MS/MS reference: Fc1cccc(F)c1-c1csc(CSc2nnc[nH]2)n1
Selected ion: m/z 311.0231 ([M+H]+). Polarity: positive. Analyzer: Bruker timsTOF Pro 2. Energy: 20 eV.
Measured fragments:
[170.0002, 5];[210.0188, 100] C10H6F2NS+;[241.9909, 17] C10H6F2NS2+
[311.0238, 81] C12H9F2N4S2+
